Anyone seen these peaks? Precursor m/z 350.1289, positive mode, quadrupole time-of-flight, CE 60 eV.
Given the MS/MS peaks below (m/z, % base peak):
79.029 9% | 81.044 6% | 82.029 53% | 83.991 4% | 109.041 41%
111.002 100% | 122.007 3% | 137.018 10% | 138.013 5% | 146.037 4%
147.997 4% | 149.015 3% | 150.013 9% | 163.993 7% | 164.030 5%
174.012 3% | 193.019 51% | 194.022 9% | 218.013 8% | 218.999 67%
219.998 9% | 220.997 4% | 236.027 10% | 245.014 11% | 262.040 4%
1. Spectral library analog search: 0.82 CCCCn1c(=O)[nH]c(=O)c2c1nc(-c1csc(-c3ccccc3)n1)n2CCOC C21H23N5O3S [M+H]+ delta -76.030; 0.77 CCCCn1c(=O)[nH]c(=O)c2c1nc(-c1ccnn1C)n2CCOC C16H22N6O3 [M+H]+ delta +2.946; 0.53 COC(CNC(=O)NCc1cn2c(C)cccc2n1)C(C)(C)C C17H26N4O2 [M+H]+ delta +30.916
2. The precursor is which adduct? [M+H]+
3. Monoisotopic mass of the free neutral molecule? 349.1209
4. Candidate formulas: C10H14F3N9O2 (-1.8 ppm), C13H26Cl2FNO4 (-1.9 ppm), C15H19N5O3S (+2.2 ppm), C11H24FNO8S (+2.7 ppm); 79 CHNOPSFCl formulas within 10 ppm
5. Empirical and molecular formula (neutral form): C15H19N5O3S
6. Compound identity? 3-butyl-7-(2-methoxyethyl)-8-(1,3-thiazol-4-yl)-2,3,6,7-tetrahydro-1H-purine-2,6-dione
7. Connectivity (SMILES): C(Cn1c(-c2cscn2)nc2c1c(=O)[nH]c(=O)n2CCCC)OC
